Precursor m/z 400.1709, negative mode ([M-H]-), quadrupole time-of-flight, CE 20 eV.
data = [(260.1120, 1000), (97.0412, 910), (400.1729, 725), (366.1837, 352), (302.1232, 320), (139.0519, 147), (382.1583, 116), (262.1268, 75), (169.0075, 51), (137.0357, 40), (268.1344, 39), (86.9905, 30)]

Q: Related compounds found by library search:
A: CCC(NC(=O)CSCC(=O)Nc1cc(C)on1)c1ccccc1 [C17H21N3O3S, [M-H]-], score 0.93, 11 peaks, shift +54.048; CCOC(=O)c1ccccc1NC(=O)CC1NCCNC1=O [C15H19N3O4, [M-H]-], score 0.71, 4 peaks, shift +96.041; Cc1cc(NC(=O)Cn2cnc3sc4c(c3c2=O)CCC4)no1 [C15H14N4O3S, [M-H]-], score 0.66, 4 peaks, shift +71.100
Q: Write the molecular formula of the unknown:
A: C21H27N3O3S
Q: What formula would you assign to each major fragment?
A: 382.1583 C21H24N3O2S-, 302.1232 C17H20NO2S-, 260.1120 C15H18NOS-, 139.0519 C6H7N2O2-, 97.0412 C4H5N2O-
Q: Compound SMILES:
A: Cc1cc(NC(=O)CSCC(=O)NC(c2ccccc2)C2CCCCC2)no1
